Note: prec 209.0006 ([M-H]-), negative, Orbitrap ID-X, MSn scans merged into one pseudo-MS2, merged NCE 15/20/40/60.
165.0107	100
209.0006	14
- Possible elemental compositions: C5H8Cl2N4O (+1.7 ppm), C10H7ClO3 (-2.4 ppm), C5H4F2N2O5 (-4.5 ppm); 7 CHNOPSFCl formulas within 5 ppm
- Elemental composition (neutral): C10H7ClO3
- What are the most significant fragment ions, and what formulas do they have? 165.0107 C9H6ClO-
- What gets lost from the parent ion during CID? CO2 (carbon dioxide) to 165.0107
- Proposed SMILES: O=C(O)C1=Cc2cc(Cl)ccc2OC1
